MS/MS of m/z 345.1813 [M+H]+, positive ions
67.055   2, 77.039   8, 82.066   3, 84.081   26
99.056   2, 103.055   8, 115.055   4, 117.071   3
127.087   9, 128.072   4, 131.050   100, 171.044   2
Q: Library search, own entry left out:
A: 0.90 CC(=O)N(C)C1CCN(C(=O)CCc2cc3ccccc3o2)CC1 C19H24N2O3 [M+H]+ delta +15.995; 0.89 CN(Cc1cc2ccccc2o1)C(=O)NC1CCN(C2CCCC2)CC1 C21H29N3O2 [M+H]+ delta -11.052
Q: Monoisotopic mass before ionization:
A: 344.1736
Q: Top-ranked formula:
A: C19H24N2O4
Q: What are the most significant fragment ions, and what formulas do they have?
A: 131.050 C9H7O+; 128.072 C6H10NO2+; 127.087 C6H11N2O+; 115.055 C9H7+; 103.055 C8H7+; 84.081 C5H10N+; 77.039 C6H5+
Q: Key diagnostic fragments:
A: 84.081 = tetrahydropyridinium (piperidine type), 77.039 = phenyl
Q: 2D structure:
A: CCOC(=O)N1CCC(NC(=O)CCc2cc3ccccc3o2)CC1
Q: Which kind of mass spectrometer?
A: Bruker timsTOF Pro 2
Q: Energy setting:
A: 60 eV
Q: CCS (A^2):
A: 183.2
